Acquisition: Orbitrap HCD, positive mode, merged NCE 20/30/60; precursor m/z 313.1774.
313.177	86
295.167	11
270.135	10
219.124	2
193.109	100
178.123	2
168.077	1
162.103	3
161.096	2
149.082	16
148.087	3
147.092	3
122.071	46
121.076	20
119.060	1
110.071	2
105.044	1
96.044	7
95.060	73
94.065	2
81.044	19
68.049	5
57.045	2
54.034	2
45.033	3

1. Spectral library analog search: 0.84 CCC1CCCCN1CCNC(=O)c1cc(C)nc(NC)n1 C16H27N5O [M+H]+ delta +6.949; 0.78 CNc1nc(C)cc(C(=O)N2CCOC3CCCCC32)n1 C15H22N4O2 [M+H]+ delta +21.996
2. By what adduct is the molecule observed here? [M+H]+
3. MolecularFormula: C16H20N6O
4. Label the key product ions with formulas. 193.109 C9H13N4O+, 122.071 C6H8N3+, 121.076 C7H9N2+, 95.060 C5H7N2+, 81.044 C4H5N2+
5. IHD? 10
6. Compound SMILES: CNc1nc(C)cc(C(=O)N2CCN(c3ccccn3)CC2)n1
